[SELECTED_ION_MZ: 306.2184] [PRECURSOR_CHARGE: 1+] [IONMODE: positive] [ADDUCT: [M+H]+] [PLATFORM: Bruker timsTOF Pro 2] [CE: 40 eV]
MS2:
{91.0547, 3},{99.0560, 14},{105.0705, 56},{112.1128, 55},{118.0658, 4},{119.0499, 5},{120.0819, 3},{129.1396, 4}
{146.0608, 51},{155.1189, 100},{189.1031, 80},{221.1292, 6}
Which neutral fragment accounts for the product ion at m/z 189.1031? C6H15NO. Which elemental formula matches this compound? C17H27N3O2. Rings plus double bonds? 6. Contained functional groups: methoxy; tertiary amine; urea; benzene ring; piperidine. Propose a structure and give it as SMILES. COCc1ccccc1CNC(=O)NCCN1CCCCC1.
